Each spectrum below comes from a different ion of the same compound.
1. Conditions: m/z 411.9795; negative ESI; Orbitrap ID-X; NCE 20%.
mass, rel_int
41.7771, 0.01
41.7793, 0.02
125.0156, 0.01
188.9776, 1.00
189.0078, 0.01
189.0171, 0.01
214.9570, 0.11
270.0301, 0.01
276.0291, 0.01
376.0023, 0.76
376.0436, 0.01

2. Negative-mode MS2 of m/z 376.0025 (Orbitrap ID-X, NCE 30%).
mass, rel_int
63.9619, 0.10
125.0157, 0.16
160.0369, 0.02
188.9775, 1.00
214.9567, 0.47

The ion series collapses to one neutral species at 377.0101 from 411.9795 as [M+Cl]-, 377.0098 from 376.0025 as [M-H]-.
FORMULA	C15H11ClF3NO3S
FRAGMENTS	from the [M+Cl]- precursor, 376.0023 C15H10ClF3NO3S-, 214.9570 C8H4ClO3S-, 188.9776 C7H6ClO2S-
NAME	2-(4-chlorobenzenesulfonyl)-N-[4-(trifluoromethyl)phenyl]acetamide
SMILES	C(=O)(CS(=O)(=O)c1ccc(Cl)cc1)Nc1ccc(C(F)(F)F)cc1
